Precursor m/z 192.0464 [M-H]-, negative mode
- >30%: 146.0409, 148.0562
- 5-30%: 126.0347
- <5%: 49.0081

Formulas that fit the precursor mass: C10H8FNO2 (-1.2 ppm), C5H9ClFN5 (+3.2 ppm), C13H7NO (+4.7 ppm). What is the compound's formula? C10H8FNO2. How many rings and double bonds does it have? 7. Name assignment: 6-Fluoroindole-3-acetic acid. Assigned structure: O=C(O)Cc1c[nH]c2cc(F)ccc12. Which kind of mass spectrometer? Orbitrap ID-X, MSn scans merged into one pseudo-MS2. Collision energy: stepped or merged NCE 15/20/40/60.
